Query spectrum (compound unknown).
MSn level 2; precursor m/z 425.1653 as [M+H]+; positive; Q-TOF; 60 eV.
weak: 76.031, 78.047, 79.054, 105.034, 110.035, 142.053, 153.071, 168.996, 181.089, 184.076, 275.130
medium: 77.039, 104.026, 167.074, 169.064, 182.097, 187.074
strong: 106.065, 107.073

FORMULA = C22H24N4O3S
SMILES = CN(c1ccccc1)S(=O)(=O)c1cccc(C(=O)Nc2ccnn2C2CCCC2)c1
NAME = N-(1-cyclopentyl-1H-pyrazol-5-yl)-3-[methyl(phenyl)sulfamoyl]benzamide
